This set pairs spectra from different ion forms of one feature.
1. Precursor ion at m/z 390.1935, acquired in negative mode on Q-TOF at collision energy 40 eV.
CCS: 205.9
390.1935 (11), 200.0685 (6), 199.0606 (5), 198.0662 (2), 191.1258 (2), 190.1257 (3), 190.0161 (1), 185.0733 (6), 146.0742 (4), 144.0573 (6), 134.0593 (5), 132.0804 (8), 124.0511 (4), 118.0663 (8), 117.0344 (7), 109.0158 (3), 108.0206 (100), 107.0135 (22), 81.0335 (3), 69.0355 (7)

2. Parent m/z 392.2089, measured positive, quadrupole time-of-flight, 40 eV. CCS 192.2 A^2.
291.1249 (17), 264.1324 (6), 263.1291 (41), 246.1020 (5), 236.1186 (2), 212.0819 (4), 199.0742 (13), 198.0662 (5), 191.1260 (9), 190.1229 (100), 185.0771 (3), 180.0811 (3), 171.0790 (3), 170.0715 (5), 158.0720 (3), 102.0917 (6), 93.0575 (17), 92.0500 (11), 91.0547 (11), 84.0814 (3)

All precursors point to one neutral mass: 391.2008 from 390.1935 as [M-H]-, 391.2016 from 392.2089 as [M+H]+.
Formula	C22H25N5O2
Fragments	from the [M-H]- precursor, 132.0804 C9H10N-; 118.0663 C8H8N-; 117.0344 C8H5O-; 108.0206 C4H2N3O-; 69.0355 C4H5O-
Smiles	O=C(Nc1cnn(Cc2ccccn2)c1)C(c1ccccc1)N1CCC(O)CC1
Name	2-(4-hydroxypiperidin-1-yl)-2-phenyl-N-{1-[(pyridin-2-yl)methyl]-1H-pyrazol-4-yl}acetamide
